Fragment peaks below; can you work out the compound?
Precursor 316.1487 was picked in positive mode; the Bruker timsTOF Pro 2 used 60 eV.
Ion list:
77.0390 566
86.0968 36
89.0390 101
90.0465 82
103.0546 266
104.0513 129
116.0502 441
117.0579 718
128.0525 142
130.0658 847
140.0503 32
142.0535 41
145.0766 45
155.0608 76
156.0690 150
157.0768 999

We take [M+H]+, so the intact neutral weighs 316.1487 - 1.0073 = 315.1414 Da.
Exam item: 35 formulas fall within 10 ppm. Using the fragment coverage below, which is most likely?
C17H21N3OS +2.8 ppm, 100%
C16H23ClFNO2 +4.1 ppm, 100%
C15H23FNO3P +4.6 ppm, 100%
C17H18FN3O2 +9.9 ppm, 100%
Fragment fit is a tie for C17H21N3OS and C17H18FN3O2. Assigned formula C17H21N3OS (+2.8 ppm, RDBE 9).
Key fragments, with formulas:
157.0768 C10H9N2+, loss of C7H13NOS
156.0690 C10H8N2+, loss of C7H14NOS
128.0525 C6H10NS+, loss of C11H12N2O
104.0513 C4H10NS+, loss of C13H12N2O
77.0390 C6H5+, loss of C11H17N3OS; phenyl
Bond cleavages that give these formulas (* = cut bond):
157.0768 *Cc1ccn(-c2ccccc2)n1
156.0690 *Cc1ccn(-c2ccccc2)n1
77.0390 *c1ccccc1
Spectrum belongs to 2-{[(1-phenyl-1H-pyrazol-3-yl)methyl]sulfanyl}-1-(piperidin-1-yl)ethan-1-one (C17H21N3OS); structure given as c1cc(CSCC(=O)N2CCCCC2)nn1-c1ccccc1.
